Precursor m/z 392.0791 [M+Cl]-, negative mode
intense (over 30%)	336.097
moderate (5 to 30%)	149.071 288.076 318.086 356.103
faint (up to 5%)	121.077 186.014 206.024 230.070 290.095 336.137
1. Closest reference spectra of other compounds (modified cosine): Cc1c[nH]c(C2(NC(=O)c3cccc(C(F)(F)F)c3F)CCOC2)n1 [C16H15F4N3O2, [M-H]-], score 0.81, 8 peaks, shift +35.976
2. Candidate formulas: C16H15F4N3O2 (-1.0 ppm), C16H16ClN7O (-2.2 ppm), C16H18F3N3OS (-7.2 ppm), C10H17F6N3O4 (-7.4 ppm); 89 CHNOPSFCl formulas within 10 ppm
3. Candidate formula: C16H15F4N3O2
4. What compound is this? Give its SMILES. Cc1c[nH]c(C2(NC(=O)c3cc(C(F)(F)F)ccc3F)CCOC2)n1
5. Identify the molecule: 2-fluoro-N-[3-(4-methyl-1H-imidazol-2-yl)oxolan-3-yl]-5-(trifluoromethyl)benzamide
6. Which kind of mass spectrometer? Bruker timsTOF Pro 2
7. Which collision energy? stepped 20/40/60 eV
8. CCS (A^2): 183.6
